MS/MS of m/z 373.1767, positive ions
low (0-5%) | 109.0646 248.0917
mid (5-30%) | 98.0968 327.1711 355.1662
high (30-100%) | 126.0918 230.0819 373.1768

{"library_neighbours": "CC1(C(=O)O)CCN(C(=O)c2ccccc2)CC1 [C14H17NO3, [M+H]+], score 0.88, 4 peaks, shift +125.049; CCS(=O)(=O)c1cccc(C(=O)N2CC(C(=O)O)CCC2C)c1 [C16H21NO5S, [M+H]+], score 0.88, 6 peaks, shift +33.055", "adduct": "[M+H]+", "neutral_mass": "372.1685", "candidate_formulas": "C19H30FO2PS (+1.6 ppm), C23H23F3O (-1.8 ppm), C20H24N2O5 (+2.4 ppm), C19H25N4O2P (-5.6 ppm); 77 CHNOPSFCl formulas within 10 ppm", "formula": "C20H24N2O5", "precursor_ion": "C20H25N2O5+", "fragments": "355.1662 C20H23N2O4+; 327.1711 C19H23N2O3+; 230.0819 C13H12NO3+; 126.0918 C7H12NO+; 98.0968 C6H12N+", "smiles": "CCCCN1C(=O)c2ccc(C(=O)N3CC(C(=O)O)CCC3C)cc2C1=O", "instrument": "Bruker timsTOF Pro 2", "collision_energy": "20 eV", "ccs": "198.2"}
